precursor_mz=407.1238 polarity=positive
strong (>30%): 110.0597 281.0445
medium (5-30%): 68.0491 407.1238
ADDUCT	[M+H]+
FORMULA	C20H20F2N2O3S
FRAGMENTS	281.0445 C14H11F2O2S+, 110.0597 C6H8NO+, 68.0491 C4H6N+
SMILES	Cc1noc(C)c1CNC(c1cccc(S(C)(=O)=O)c1)c1cc(F)ccc1F
INSTRUMENT	Orbitrap ID-X
COLLISION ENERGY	NCE 20
